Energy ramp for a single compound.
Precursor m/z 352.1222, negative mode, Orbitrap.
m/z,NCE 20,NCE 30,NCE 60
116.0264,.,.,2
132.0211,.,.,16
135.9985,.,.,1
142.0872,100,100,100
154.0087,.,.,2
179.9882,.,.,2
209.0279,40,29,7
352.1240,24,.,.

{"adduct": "[M-H]-", "fragments": "209.0279 C10H9O3S-; 142.0872 C7H12NO2-", "formula": "C17H23NO5S", "smiles": "CCS(=O)(=O)c1ccc(CC(=O)NC2(C(=O)O)CCCCC2)cc1"}
